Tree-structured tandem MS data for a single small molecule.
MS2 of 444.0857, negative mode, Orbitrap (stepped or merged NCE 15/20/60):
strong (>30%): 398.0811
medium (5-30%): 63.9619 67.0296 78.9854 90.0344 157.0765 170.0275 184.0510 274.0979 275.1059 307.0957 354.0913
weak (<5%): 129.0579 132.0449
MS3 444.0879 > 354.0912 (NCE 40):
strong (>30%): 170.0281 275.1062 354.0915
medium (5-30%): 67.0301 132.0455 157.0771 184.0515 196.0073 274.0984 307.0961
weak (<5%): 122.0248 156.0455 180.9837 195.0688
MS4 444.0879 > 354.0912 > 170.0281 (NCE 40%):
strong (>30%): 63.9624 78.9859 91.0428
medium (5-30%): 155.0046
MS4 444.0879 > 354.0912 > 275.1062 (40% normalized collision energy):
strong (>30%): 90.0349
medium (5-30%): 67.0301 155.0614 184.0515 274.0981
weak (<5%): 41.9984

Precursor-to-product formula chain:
C20H18N3O7S- -(C2H2O4)-> C18H16N3O3S- -(C11H8N2O)-> C7H8NO2S-
C20H18N3O7S- -(C2H2O4)-> C18H16N3O3S- -(CH3O2S)-> C17H13N3O-
Precursor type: [M+HCOO]-. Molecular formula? C19H17N3O5S. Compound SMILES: CS(=O)(=O)c1cc(NC(=O)c2ccc(Cn3cccn3)cc2)cc(C(=O)O)c1.
